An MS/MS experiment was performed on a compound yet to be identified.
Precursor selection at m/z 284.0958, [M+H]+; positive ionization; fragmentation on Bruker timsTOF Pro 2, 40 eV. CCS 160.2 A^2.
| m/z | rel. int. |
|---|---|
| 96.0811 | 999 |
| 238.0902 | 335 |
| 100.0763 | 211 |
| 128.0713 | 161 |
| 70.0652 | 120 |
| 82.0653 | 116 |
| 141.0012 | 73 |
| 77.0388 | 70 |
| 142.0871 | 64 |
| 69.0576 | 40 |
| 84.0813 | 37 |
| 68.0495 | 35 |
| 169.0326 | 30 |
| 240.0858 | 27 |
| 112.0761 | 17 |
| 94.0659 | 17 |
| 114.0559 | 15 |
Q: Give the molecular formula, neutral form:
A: C13H17NO4S
Q: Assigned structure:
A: O=C(O)C1CCCN1CCS(=O)(=O)c1ccccc1
Q: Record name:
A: (2S)-1-[2-(benzenesulfonyl)ethyl]pyrrolidine-2-carboxylic acid
